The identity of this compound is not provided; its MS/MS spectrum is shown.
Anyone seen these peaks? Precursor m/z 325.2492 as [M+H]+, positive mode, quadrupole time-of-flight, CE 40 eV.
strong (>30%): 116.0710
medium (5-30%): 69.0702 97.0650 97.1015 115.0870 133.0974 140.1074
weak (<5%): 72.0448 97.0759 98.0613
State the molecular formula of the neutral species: C18H32N2O3. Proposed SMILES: CC1CCCC(OC(C)C(=O)NCCNC(=O)C2CCCC2)C1.
